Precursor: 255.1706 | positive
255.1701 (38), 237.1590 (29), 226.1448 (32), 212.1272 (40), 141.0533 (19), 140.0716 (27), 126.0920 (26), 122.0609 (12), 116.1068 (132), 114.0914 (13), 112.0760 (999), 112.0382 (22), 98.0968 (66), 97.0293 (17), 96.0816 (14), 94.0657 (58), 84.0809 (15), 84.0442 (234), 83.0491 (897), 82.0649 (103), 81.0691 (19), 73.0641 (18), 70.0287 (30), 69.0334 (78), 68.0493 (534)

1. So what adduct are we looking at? [M+H]+
2. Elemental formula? C13H22N2O3
3. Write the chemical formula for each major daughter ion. 116.1068 C6H14NO+, 112.0760 C6H10NO+, 98.0968 C6H12N+, 84.0442 C4H6NO+, 83.0491 C5H7O+, 82.0649 C5H8N+, 69.0334 C4H5O+, 68.0493 C4H6N+
4. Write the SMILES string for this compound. CC1(C)CN(C(=O)C23CNCC2CCO3)CCO1
5. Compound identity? rac-4-[(3aR,6aR)-hexahydro-2H-furo[2,3-c]pyrrole-6a-carbonyl]-2,2-dimethylmorpholine
6. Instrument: Bruker timsTOF Pro 2
7. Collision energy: 40 eV
8. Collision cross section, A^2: 159.6
